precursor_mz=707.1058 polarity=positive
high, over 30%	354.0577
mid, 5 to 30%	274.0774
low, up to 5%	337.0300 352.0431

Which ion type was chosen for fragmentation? [2M+H]+
Proposed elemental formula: C14H15N3O4S2
Which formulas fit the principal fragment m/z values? 354.0577 C14H16N3O4S2+
Instrument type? Bruker timsTOF Pro 2
Collision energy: 20 eV
CCS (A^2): 239.8
